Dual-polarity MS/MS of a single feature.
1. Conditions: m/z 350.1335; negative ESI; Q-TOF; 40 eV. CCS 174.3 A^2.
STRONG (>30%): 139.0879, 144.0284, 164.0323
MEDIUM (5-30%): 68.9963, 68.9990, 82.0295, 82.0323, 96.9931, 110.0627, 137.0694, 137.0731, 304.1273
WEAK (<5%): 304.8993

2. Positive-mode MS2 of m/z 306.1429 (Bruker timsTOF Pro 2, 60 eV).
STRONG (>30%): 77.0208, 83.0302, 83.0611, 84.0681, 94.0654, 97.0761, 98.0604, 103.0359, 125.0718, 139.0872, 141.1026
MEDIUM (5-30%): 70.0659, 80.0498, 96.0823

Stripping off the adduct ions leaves 305.1353 from 350.1335 as [M+HCOO]-, 305.1356 from 306.1429 as [M+H]+.
Deduce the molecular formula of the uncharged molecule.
C13H18F3N3O2
Annotate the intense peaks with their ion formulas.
from the [M+H]+ precursor, 103.0359 C5H5F2+, 98.0604 C5H8NO+, 97.0761 C5H9N2+, 84.0681 C4H8N2+, 77.0208 C3H3F2+
Propose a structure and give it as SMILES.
O=C(NC(C1CC1)C(F)(F)F)N1CCN2C(=O)CCC2C1
